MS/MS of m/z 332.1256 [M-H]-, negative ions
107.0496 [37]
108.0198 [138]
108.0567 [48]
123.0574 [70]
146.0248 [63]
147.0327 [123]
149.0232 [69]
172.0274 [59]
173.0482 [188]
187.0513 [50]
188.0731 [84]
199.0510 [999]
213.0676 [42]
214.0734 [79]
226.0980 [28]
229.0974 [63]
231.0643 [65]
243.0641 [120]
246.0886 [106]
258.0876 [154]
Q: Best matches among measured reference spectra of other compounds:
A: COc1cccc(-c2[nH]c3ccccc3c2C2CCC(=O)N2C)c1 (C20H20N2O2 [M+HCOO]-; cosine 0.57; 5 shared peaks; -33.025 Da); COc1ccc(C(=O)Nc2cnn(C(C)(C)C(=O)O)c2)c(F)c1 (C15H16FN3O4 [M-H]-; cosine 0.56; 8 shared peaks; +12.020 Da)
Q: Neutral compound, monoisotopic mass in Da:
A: 333.1325
Q: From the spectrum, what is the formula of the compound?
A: C16H19N3O5
Q: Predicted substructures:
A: carboxylic acid; amide; methoxy; benzene ring; pyrazole
Q: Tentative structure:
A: COc1ccc(C(=O)Nc2cnn(C(C)(C)C(=O)O)c2)c(OC)c1
Q: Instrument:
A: Bruker timsTOF Pro 2
Q: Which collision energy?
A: 40 eV
Q: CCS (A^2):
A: 171.3
